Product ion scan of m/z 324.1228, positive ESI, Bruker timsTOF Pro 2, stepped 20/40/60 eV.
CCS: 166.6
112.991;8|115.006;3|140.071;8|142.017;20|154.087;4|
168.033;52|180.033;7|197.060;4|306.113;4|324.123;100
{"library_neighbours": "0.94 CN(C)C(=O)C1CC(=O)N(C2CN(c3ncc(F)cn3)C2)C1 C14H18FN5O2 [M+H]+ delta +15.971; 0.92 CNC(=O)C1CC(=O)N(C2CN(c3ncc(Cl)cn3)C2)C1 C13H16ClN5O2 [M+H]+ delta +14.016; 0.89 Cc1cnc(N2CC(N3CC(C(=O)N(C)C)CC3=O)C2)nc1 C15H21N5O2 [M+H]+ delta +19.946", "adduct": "[M+H]+", "candidate_formulas": "C14H18ClN5O2 (+1.9 ppm), C16H18FNO5 (-4.3 ppm), C20H13N5 (-4.9 ppm), C17H16F3NO2 (+6.8 ppm); 51 CHNOPSFCl formulas within 10 ppm", "formula": "C14H18ClN5O2", "precursor_ion": "C14H19ClN5O2+", "fragments": "168.033 C7H7ClN3+; 142.017 C5H5ClN3+; 112.991 C4H2ClN2+", "groups": "amide; lactam; pyrimidine; aryl chloride", "smiles": "CN(C)C(=O)C1CC(=O)N(C2CN(c3ncc(Cl)cn3)C2)C1"}
